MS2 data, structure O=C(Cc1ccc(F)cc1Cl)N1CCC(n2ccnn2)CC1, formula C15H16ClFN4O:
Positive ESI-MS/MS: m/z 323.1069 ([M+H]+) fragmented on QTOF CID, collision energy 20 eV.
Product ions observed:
mass/charge  Relative  annotation
254.0747  100  C13H14ClFNO+
84.0814  47  C5H10N+
323.1074  23  C15H17ClFN4O+
143.0065  6  C7H5ClF+
153.1139  3  C7H13N4+
